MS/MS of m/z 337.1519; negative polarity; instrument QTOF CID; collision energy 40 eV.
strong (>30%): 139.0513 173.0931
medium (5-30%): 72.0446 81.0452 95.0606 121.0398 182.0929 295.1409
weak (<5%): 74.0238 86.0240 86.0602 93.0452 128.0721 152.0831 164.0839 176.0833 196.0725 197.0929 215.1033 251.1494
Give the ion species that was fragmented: [M-H]-
What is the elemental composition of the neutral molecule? C15H22N4O5
2D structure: CC(=O)N(CC(=O)O)CC1CN(C(=O)Cn2cc(C)cn2)CCO1
